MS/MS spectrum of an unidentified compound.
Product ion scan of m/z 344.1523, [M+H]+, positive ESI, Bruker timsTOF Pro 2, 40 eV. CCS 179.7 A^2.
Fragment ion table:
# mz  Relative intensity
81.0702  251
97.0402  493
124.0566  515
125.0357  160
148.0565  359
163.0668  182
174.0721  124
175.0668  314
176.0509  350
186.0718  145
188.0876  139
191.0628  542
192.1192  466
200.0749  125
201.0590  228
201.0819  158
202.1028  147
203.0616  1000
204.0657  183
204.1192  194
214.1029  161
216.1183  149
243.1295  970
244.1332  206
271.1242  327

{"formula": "C17H18FN5O2", "smiles": "NC(=O)Cn1cc(C(=O)N2CC3(CCCC3)c3c(F)cccc32)nn1"}
